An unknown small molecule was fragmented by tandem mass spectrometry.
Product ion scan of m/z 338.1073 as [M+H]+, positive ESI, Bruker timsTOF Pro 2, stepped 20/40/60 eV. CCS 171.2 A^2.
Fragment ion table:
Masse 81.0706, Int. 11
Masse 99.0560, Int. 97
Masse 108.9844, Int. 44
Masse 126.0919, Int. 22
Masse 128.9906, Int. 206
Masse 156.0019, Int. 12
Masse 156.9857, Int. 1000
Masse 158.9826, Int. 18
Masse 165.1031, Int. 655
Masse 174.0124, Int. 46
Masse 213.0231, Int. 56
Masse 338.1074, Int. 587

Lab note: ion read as [M+H]+, so M = 338.1073 - 1.0073 = 337.1000 Da.
Accurate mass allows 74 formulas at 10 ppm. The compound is C16H17ClFN3O2 (+2.0 ppm, 9 rings plus double bonds).
Reading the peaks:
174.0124 C7H6ClFNO+, loss of C9H12N2O
156.9857 C7H3ClFO+, loss of C9H15N3O
128.9906 C6H3ClF+, loss of C10H15N3O2
108.9844 C6H2Cl+, loss of C10H16FN3O2
99.0560 C4H7N2O+, loss of C12H11ClFNO
Suggested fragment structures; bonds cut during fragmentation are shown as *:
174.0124 *NC(=O)c1c(F)cccc1Cl
156.9857 *C(=O)c1c(F)cccc1Cl
128.9906 *c1c(F)cccc1Cl
108.9844 *c1cccc(Cl)c1*
All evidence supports C16H17ClFN3O2 with the connectivity C(c1nnc(C)o1)C1CCC(NC(=O)c2c(F)cccc2Cl)C1.
